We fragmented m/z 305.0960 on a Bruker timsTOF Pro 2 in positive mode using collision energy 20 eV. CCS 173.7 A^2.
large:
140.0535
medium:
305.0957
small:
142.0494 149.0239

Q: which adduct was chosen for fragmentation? [M+H]+
Determine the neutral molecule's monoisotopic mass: 304.0882
Best-fit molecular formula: C15H16N2O3S
Annotate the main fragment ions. 140.0535 C7H10NS+
Any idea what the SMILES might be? CCC(NC(=O)c1ccc(C(=O)O)cc1)c1ncc(C)s1
